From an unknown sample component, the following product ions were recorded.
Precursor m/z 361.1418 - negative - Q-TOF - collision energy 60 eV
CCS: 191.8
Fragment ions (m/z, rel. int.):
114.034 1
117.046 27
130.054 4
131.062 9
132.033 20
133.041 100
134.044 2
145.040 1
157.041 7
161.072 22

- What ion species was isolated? [M-H]-
- Predicted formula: C19H18N6O2
- 2D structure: CCn1c(=O)n(CC(=O)Nc2cccc(-n3ccnn3)c2)c2ccccc21
